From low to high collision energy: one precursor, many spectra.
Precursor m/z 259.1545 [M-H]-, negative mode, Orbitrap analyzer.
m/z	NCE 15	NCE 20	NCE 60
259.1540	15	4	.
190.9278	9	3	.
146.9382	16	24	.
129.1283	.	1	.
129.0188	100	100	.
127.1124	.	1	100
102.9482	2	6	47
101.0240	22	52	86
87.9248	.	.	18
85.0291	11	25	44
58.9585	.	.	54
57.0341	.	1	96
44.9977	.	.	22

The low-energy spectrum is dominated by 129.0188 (C5H5O4-), the high-energy spectrum by 127.1124 (C8H15O-).
Question: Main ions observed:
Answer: 129.0188 C5H5O4-, 127.1124 C8H15O-, 101.0240 C4H5O3-, 85.0291 C4H5O2-, 57.0341 C3H5O-, 44.9977 CHO2-
Question: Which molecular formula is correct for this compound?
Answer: C13H24O5
Question: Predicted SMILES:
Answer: CCCCCCCCOC(=O)C(O)CCC(=O)O
